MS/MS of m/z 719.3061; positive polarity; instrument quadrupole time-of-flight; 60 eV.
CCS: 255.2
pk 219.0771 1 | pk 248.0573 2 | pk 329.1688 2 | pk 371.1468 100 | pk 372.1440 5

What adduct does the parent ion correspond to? [2M+Na]+. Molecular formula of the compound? C20H20N4O2.
